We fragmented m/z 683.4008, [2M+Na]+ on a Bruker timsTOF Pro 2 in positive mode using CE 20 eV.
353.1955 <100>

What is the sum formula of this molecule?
C18H26N4O2
Formula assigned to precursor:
C36H52N8NaO4+
Note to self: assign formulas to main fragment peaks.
353.1955 C18H26N4NaO2+
RDB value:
8
